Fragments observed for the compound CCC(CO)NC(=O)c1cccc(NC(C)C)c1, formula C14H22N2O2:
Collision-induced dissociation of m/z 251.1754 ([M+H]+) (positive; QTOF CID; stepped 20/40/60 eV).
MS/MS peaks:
# ProductMz, RA, Annotation
65.039, 79, 
77.039, 30, C6H5+
92.050, 520, C6H6N+
94.066, 35, C6H8N+
119.074, 37, C8H9N+
134.097, 182, C9H12N+
162.092, 999, C10H12NO+
251.175, 26, C14H23N2O2+
Collision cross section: 164.4
